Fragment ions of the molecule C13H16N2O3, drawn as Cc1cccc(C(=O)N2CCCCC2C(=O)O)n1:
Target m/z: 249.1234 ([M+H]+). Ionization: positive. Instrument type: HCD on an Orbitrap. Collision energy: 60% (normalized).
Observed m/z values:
138.0546/0.030
110.0597/1.000
92.0491/0.455
84.0804/0.182
65.0383/0.224
56.0492/0.034
